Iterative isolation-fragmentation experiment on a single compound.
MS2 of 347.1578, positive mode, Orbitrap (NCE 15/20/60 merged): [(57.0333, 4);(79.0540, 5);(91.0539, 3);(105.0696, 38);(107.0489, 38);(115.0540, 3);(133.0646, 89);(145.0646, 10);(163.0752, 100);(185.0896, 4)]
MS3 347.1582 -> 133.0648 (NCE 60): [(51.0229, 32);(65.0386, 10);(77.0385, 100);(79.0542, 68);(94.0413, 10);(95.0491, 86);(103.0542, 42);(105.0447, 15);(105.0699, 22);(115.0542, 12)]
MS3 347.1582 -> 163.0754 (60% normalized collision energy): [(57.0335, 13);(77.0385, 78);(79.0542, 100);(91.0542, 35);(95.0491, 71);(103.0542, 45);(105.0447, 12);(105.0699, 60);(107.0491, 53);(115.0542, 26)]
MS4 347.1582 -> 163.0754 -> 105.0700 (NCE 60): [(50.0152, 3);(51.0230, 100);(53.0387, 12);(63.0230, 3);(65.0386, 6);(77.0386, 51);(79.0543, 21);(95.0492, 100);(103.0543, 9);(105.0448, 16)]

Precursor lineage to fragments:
C16H22F3N2O3+ -(C7H13F3N2O2)-> C9H9O+
C16H22F3N2O3+ -(C6H11F3N2O)-> C10H11O2+ -(C2H2O2)-> C8H9+
{"adduct": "[M+H]+", "formula": "C16H21F3N2O3", "smiles": "CC(C)C(NC(=O)NC1c2ccccc2OCC1CO)C(F)(F)F"}
